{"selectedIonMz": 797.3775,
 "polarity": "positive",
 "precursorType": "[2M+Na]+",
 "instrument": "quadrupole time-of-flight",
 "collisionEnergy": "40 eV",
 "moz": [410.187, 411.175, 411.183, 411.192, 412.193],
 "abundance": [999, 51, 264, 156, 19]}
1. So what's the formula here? C24H25N3O2
2. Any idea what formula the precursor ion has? C48H50N6NaO4+
